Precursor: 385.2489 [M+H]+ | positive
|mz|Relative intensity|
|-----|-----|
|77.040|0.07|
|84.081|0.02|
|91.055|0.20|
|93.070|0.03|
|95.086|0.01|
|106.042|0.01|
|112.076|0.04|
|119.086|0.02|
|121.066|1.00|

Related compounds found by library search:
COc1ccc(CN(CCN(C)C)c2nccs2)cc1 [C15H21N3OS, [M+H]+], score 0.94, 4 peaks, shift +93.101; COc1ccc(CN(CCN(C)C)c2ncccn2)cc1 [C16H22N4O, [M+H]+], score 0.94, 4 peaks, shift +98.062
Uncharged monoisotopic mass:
384.2413
Formula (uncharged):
C23H32N2O3
Any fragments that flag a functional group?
121.066 = methoxybenzyl, 91.055 = benzyl/tropylium, 84.081 = tetrahydropyridinium (piperidine type), 77.040 = phenyl
Annotation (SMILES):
COc1ccc(CNC(=O)C2CCN(C(=O)C3CC3C3CCCC3)CC2)cc1
Instrument:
Bruker timsTOF Pro 2
Energy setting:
60 eV
CCS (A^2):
195.8
